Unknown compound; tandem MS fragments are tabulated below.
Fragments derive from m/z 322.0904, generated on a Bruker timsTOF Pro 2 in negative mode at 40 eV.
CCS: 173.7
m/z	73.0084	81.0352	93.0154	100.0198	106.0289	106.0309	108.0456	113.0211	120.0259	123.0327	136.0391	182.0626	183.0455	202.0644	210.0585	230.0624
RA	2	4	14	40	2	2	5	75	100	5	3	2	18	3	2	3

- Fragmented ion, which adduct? [M-H]-
- For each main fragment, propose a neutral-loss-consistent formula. 123.0327 C6H5NO2-; 120.0259 C7H3FN-; 113.0211 C6H3F2-; 108.0456 C6H6NO-
- Can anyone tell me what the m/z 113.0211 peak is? C6H3F2-
- Top-ranked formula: C16H15F2NO4
- List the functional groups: carboxylic acid; amide; benzene ring; furan; aryl fluoride
- Putative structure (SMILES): Cc1occc1C(=O)N(CCC(=O)O)Cc1cccc(F)c1F
